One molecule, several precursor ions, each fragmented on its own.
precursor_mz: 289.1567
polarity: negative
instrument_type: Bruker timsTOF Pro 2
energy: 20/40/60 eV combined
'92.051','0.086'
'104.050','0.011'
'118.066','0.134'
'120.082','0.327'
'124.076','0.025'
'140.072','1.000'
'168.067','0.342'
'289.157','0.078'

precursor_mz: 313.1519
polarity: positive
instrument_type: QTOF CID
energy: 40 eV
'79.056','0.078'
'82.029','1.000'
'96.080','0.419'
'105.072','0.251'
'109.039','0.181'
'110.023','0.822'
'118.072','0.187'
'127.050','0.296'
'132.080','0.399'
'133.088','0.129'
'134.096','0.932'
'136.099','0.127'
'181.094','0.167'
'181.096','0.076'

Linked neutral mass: 290.1640 from 289.1567 as [M-H]-, 290.1627 from 313.1519 as [M+Na]+
Formula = C16H22N2O3
Fragments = from the [M+Na]+ precursor, 134.096 C9H12N+; 132.080 C9H10N+; 110.023 C5H4NO2+; 96.080 C6H10N+; 82.029 C4H4NO+
Smiles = CCN(C(=O)CN1CCCCC1C(=O)O)c1ccccc1
Name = 1-{[ethyl(phenyl)carbamoyl]methyl}piperidine-2-carboxylic acid
